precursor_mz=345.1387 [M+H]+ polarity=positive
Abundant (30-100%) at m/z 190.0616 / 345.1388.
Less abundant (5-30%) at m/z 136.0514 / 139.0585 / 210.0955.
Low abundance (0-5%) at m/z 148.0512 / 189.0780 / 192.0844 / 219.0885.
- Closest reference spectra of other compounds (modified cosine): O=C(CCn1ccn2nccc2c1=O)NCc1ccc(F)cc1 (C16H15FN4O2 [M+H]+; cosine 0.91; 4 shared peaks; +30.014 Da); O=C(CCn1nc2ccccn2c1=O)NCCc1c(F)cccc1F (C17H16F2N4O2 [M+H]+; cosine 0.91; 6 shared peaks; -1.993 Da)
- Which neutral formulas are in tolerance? C9H22ClFN8OS (+1.3 ppm), C17H20N4O2S (+2.1 ppm), C21H22ClFO (-8.4 ppm); 74 CHNOPSFCl formulas within 10 ppm
- Candidate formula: C17H20N4O2S
- Report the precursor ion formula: C17H21N4O2S+
- Fragment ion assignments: 210.0955 C11H16NOS+; 190.0616 C9H8N3O2+; 189.0780 C9H9N4O+; 139.0585 C8H11S+; 136.0514 C6H6N3O+
- From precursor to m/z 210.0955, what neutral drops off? C6H5N3O
- Canonical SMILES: CC(C)(CNC(=O)CCn1nc2ccccn2c1=O)c1cccs1
- Instrument: Bruker timsTOF Pro 2
- Energy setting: 20 eV
- Collision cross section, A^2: 182.1
